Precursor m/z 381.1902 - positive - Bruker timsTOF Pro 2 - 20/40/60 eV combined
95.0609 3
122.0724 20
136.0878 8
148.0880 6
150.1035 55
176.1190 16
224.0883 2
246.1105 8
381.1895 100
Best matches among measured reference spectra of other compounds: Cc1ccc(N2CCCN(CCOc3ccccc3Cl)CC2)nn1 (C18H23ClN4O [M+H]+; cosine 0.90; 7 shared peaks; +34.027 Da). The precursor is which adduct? [M+H]+. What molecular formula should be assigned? C19H23F3N4O. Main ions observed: 246.1105 C12H15F3NO+. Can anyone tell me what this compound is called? 1-(6-methylpyridazin-3-yl)-4-{2-[2-(trifluoromethyl)phenoxy]ethyl}-1,4-diazepane. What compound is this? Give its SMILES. Cc1ccc(N2CCCN(CCOc3ccccc3C(F)(F)F)CC2)nn1.
